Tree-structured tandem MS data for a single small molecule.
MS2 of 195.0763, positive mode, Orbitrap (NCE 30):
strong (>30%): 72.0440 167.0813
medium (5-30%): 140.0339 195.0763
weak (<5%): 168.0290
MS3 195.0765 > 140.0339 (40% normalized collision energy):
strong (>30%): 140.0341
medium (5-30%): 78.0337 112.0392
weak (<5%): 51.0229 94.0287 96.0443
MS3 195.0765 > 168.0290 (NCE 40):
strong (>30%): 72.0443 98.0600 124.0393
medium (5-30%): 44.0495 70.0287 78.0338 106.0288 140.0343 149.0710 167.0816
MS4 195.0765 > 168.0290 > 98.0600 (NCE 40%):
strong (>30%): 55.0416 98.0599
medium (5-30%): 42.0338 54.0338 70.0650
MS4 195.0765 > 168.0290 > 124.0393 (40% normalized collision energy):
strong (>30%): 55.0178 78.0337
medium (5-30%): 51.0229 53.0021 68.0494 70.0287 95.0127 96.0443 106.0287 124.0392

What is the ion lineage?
C9H11N2O3+ -(C3H5N)-> C6H6NO3+
Adduct	[M+H]+
Formula	C9H10N2O3
Smiles	CN(C)C(=O)c1ccc(C(=O)O)nc1
